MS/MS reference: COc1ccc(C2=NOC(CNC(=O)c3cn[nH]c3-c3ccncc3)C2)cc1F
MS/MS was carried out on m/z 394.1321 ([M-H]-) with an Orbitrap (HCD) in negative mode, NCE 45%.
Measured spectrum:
dominant [30-100%]: 144.0567 | intermediate [5-30%]: 41.9982 / 136.0204 / 143.0489 / 171.0439 / 172.0643 / 187.0627 / 190.0549 / 199.0628 / 216.0344 / 227.0944 | minor [0-5%]: 169.0520
